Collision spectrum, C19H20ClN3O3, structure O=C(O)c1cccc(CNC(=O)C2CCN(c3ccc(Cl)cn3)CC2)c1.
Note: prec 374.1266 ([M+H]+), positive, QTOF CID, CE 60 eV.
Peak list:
data = [(77.040, 0.06, "C6H5+"), (111.996, 0.24, "C5H3ClN+"), (129.022, 0.05, "C5H6ClN2+"), (131.062, 0.07), (135.045, 0.41, "C8H7O2+"), (141.022, 1.00, "C6H6ClN2+"), (153.022, 0.06, "C7H6ClN2+"), (167.038, 0.35, "C8H8ClN2+"), (193.054, 0.12, "C10H10ClN2+"), (195.069, 0.11, "C10H12ClN2+"), (205.053, 0.07, "C11H10ClN2+")]
CCS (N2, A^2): 180.1
